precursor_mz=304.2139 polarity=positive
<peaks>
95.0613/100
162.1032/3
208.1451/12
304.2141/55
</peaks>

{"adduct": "[M+H]+", "candidate_formulas": "C16H25N5O (+2.4 ppm), C15H30ClN3O (-3.7 ppm), C16H33NS2 (+3.9 ppm), C13H29N5OS (-8.8 ppm); 8 CHNOPSFCl formulas within 10 ppm", "formula": "C16H25N5O", "smiles": "CCOCC1CN(Cc2cnn(C)c2)CC1c1cnn(C)c1", "instrument": "Bruker timsTOF Pro 2", "collision_energy": "20 eV", "ccs": "175.9"}
